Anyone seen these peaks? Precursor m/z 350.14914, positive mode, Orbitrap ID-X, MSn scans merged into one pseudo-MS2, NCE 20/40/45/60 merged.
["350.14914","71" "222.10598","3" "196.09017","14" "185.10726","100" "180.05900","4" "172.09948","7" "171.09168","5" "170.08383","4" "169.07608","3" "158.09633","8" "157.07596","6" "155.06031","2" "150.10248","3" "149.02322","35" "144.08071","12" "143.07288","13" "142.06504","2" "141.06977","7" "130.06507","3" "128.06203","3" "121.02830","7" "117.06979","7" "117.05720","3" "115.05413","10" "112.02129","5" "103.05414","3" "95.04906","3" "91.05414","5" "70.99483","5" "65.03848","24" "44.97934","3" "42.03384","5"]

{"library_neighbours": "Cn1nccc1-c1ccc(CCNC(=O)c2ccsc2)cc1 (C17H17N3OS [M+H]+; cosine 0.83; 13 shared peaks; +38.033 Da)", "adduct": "[M+H]+", "formula": "C20H19N3O3", "smiles": "Cn1nccc1-c1ccc(CCNC(=O)c2ccc3c(c2)OCO3)cc1"}
